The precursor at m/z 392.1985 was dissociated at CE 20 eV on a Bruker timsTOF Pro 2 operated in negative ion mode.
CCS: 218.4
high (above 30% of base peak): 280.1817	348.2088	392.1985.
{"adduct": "[M-H]-", "candidate_formulas": "C23H27N3O3 (+1.4 ppm), C11H30F2N7O4P (-1.8 ppm), C15H31F4N3O2S (-3.9 ppm), C15H32ClN7OS (-5.0 ppm), C14H30F3N3O6 (-7.4 ppm); 61 CHNOPSFCl formulas within 10 ppm", "formula": "C23H27N3O3", "fragments": "348.2088 C22H26N3O-; 280.1817 C18H22N3-", "groups": "carboxylic acid, amide, tertiary amine, aniline nitrogen, benzene ring, piperazine", "smiles": "c1cc(CN2CCN(c3cccc(C)c3)CC2)ccc1NC(=O)C1(C(=O)O)CC1"}
